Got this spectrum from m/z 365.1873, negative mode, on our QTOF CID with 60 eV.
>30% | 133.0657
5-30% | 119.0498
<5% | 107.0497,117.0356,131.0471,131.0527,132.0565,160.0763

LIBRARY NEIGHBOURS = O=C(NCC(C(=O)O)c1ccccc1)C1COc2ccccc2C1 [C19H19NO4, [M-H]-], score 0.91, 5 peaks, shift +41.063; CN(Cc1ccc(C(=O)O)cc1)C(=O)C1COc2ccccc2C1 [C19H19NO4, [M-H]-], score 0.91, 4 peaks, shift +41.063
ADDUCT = [M-H]-
FORMULA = C22H26N2O3
SMILES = CCC(C)NC(=O)c1cccc(CNC(=O)C2COc3ccccc3C2)c1
NAME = N-({3-[(butan-2-yl)carbamoyl]phenyl}methyl)-3,4-dihydro-2H-1-benzopyran-3-carboxamide
